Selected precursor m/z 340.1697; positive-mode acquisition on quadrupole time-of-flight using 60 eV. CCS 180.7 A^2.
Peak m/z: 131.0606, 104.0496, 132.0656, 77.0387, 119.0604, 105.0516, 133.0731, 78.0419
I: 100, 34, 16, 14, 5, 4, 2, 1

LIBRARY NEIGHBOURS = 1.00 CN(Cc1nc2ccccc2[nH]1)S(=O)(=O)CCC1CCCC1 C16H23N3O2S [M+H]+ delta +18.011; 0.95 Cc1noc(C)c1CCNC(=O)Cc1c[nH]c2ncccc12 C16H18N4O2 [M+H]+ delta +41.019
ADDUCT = [M+H]+
NEUTRAL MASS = 339.1617
CANDIDATE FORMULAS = C16H25N3O3S (+2.2 ppm), C21H22FNO2 (-3.0 ppm), C19H21F4N (+4.2 ppm), C14H22FN7S (-5.1 ppm), C18H26ClNO3 (+6.8 ppm); 42 CHNOPSFCl formulas within 10 ppm
FORMULA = C16H25N3O3S
PRECURSOR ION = C16H26N3O3S+
SMILES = COC(CC(C)C)CS(=O)(=O)N(C)Cc1nc2ccccc2[nH]1
